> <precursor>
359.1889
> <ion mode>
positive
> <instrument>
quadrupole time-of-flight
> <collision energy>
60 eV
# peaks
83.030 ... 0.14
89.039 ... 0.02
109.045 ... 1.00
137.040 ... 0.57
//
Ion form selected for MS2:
[M+H]+
Elemental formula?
C19H23FN4O2
Substructures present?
amide; aniline nitrogen; benzene ring; pyrimidine; aryl fluoride
Candidate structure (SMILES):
N1(c2nccc(OCC)n2)CCCN(C(=O)c2ccc(F)cc2C)CC1
Molecule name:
1-(4-ethoxypyrimidin-2-yl)-4-(4-fluoro-2-methylbenzoyl)-1,4-diazepane
